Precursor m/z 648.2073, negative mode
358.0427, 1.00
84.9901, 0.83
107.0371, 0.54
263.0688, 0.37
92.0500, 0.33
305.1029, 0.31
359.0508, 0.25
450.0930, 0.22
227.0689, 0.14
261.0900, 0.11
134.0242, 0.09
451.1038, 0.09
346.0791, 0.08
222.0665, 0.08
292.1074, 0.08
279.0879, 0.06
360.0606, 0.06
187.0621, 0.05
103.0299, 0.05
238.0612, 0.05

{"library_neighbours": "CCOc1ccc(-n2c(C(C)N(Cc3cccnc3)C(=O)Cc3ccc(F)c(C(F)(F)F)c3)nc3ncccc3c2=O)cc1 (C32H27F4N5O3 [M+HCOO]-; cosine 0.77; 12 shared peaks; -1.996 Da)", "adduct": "[M+HCOO]-", "formula": "C32H28F3N5O4", "fragments": "222.0665 C13H8N3O-, 103.0299 C6H3N2-, 92.0500 C6H6N-, 84.9901 CF3O-", "rdbe": "20", "smiles": "C(=O)(Cc1ccc(OC(F)(F)F)cc1)N(Cc1cccnc1)C(C)c1nc2ncccc2c(=O)n1-c1ccc(OCC)cc1", "instrument": "Orbitrap ID-X", "collision_energy": "NCE 60%"}
